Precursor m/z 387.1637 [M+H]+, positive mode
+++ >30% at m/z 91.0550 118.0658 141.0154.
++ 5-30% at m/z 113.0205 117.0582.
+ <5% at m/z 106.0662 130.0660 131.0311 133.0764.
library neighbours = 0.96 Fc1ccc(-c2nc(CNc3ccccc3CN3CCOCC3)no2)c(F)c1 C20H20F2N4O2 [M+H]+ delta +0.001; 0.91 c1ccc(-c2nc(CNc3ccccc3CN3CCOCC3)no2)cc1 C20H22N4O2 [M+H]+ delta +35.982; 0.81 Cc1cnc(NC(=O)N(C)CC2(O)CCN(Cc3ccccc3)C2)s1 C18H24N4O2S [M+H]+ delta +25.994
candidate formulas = C20H20F2N4O2 (+2.6 ppm), C18H26O9 (-3.3 ppm), C20H25F3O2S (+9.6 ppm), C18H28ClN2O3P (+9.9 ppm); 109 CHNOPSFCl formulas within 10 ppm
formula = C20H20F2N4O2
fragments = 113.0205 C6H3F2+
smiles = CCN(Cc1ccccc1NCc1noc(-c2ccc(F)cc2F)n1)C(C)=O
instrument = Bruker timsTOF Pro 2
collision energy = 60 eV
ccs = 192.3
